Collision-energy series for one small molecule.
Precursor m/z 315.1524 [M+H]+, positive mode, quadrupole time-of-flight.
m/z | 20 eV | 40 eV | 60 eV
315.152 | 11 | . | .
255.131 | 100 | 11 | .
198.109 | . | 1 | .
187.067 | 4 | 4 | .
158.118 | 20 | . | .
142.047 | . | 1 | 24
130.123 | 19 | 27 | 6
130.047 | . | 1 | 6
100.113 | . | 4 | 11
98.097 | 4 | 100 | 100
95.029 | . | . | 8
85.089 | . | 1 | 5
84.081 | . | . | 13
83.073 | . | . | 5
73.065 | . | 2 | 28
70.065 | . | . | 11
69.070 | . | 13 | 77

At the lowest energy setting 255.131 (C13H17F2N2O+) is the base peak; at the highest, 98.097 (C6H12N+) is.
Deduce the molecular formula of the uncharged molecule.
C15H20F2N2O3
Assigned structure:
c1(NC(=O)CNC(C(=O)OC)C(C)(C)C)cc(F)ccc1F
